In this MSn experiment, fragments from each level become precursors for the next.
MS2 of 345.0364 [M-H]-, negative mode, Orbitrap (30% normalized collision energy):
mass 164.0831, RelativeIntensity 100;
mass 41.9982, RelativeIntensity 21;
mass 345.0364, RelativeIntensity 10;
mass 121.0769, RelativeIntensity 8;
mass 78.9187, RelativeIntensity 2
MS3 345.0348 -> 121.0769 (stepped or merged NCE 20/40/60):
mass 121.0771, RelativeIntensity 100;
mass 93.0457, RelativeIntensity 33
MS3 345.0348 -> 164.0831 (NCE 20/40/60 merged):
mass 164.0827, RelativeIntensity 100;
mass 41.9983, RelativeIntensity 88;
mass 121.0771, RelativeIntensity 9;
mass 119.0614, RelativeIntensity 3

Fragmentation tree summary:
C15H14BrN4O- -(C8H5BrN2O)-> C7H9N2-
C15H14BrN4O- -(C7H4BrN)-> C8H10N3O-
{"formula": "C15H15BrN4O", "smiles": "O=C(NN=Cc1ccc(Br)cc1)c1n[nH]c2c1CCCC2", "name": "N'-(4-bromobenzylidene)-4,5,6,7-tetrahydro-1H-indazole-3-carbohydrazide"}
